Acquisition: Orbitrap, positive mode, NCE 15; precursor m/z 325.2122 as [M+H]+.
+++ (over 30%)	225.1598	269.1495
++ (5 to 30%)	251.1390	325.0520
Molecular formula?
C17H28N2O4
Best-matching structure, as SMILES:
CC(C)(C)OC(=O)N1CCCC(C(=O)N2CC3COCC3C2)C1
